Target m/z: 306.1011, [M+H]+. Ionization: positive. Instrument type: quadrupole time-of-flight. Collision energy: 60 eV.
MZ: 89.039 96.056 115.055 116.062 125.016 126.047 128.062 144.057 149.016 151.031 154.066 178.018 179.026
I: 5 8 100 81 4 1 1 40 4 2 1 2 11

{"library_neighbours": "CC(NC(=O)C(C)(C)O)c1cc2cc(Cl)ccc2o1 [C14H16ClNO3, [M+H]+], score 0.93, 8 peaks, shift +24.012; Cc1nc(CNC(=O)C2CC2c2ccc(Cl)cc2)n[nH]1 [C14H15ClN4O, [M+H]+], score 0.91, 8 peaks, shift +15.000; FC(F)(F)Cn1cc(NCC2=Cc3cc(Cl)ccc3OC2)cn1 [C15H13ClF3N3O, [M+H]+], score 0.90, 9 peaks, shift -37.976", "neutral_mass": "305.0931", "formula": "C15H16ClN3O2", "smiles": "OCCn1cc(NCC2=Cc3cc(Cl)ccc3OC2)cn1", "name": "2-(4-{[(6-chloro-2H-chromen-3-yl)methyl]amino}-1H-pyrazol-1-yl)ethan-1-ol"}
